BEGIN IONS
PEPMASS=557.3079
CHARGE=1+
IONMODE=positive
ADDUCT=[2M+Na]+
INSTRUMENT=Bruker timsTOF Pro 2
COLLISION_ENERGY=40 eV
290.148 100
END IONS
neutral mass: 267.1583
formula: C13H21N3O3
